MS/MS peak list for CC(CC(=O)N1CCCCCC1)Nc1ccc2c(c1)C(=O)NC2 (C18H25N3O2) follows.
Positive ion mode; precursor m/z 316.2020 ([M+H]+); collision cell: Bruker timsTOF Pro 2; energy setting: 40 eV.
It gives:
100.1124=97 (C6H14N+)
126.0918=131 (C7H12NO+)
132.0812=137 (C9H10N+)
142.1231=545 (C8H16NO+)
146.0604=80 (C9H8NO+)
175.0872=999 (C10H11N2O+)
CCS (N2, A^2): 180.9
